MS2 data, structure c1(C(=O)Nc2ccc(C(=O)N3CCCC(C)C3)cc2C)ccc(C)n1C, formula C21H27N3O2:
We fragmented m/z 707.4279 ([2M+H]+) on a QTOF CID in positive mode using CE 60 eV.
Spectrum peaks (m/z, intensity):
    354.218 <100>
    259.145 <31>
    255.113 <37>
    211.123 <4>
    160.040 <3>
    126.092 <11>
    122.061 <26>
    96.081 <59>
    81.058 <2>
